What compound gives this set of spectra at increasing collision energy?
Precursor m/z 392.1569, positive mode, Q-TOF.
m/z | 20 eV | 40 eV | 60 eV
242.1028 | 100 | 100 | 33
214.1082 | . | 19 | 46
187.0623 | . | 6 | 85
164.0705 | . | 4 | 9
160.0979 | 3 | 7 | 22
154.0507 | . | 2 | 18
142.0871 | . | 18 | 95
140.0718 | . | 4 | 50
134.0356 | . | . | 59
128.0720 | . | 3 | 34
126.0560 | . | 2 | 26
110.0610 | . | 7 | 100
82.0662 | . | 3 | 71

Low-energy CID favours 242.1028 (C11H16NO5+), whereas high-energy CID favours 110.0610 (C6H8NO+).
1. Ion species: [M+H]+
2. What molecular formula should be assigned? C17H21N5O6
3. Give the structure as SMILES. COC(=O)C1CC(O)CN(C(=O)CCC(=O)Nc2ccc3[nH]c(=O)[nH]c3n2)C1
